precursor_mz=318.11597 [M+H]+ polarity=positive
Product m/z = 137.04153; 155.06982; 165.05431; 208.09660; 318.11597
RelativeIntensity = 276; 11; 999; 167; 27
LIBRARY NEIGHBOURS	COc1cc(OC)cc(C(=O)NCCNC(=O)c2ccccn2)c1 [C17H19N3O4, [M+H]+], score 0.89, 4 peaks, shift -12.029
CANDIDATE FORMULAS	C17H19NO3S (+0.4 ppm), C7H15ClF3N9 (-1.3 ppm), C14H20FNO4S (-3.2 ppm), C11H22Cl2FN3O2 (+4.4 ppm); 25 CHNOPSFCl formulas within 5 ppm
FORMULA	C17H19NO3S
SMILES	COc1cc(OC)cc(C(=O)NCCSc2ccccc2)c1
NAME	3,5-dimethoxy-N-[2-(phenylsulfanyl)ethyl]benzamide
INSTRUMENT	Orbitrap ID-X
COLLISION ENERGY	NCE 20
